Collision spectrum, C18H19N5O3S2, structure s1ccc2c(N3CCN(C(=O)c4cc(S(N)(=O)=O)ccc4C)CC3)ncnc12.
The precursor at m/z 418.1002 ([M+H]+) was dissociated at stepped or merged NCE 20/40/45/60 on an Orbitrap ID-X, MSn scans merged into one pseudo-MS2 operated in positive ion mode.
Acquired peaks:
m/z 51.023|0.034, 63.023|0.077, 63.985|0.049, 77.039|0.112, 79.054|0.204, 89.039|0.455, 95.049|0.163, 105.045|0.025, 106.065|0.339, 107.049|0.153, 153.000|0.030, 178.043|0.031, 188.038|0.043, 198.022|1.000, 267.080|0.105, 418.100|0.129
